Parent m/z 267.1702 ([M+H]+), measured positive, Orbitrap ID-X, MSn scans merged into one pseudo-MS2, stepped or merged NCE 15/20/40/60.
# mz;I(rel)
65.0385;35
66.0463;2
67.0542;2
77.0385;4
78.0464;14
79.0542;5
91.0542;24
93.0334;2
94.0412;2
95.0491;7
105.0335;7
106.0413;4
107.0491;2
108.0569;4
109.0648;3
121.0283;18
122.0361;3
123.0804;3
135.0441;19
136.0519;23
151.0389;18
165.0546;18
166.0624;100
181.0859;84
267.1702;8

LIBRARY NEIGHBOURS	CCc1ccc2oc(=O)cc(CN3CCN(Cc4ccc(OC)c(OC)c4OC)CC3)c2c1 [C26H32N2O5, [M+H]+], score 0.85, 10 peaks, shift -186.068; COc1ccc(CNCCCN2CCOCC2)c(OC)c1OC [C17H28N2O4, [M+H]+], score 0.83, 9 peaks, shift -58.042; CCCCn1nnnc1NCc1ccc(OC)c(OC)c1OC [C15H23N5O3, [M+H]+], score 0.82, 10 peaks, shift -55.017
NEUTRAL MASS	266.1630
FORMULA	C14H22N2O3
FRAGMENTS	181.0859 C10H13O3+, 166.0624 C9H10O3+, 136.0519 C8H8O2+, 91.0542 C7H7+, 65.0385 C5H5+
DIAGNOSTIC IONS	91.0542 = benzyl/tropylium, 77.0385 = phenyl
CLASS	Benzenoids > Benzene and substituted derivatives > Phenylmethylamines
SMILES	COc1ccc(CN2CCNCC2)c(OC)c1OC
NAME	Trimetazidine
